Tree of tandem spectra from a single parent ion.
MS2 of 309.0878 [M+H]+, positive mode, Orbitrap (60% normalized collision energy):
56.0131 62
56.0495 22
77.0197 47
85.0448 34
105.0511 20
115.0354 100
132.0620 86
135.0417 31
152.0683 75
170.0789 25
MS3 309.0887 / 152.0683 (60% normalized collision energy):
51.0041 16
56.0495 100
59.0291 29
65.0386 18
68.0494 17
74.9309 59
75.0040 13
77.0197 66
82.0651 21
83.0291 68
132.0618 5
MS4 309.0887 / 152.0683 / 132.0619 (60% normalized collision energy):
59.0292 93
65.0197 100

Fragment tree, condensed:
C12H16F3N2O2S+, minus C6H7NO2S gives C6H9F3N+, minus FH gives C6H8F2N+
1. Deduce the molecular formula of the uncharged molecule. C12H15F3N2O2S
2. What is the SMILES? c1scc(NC(=O)N2CCC(O)(C(F)(F)F)CC2)c1C
